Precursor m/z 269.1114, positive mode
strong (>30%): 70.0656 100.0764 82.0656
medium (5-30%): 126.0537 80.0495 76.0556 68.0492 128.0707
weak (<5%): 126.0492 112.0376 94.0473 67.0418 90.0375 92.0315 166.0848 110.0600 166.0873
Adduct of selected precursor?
[M+H]+
Which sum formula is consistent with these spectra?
C10H15F3N2O3
Unsaturation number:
3
Identify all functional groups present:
carboxylic acid; amide; tertiary amine; pyrrolidine; trifluoromethyl
Output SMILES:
CN(CC(F)(F)F)C(=O)CN1CCCC1C(=O)O
Which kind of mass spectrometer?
Bruker timsTOF Pro 2
Collision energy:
60 eV
Collision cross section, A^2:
154.5
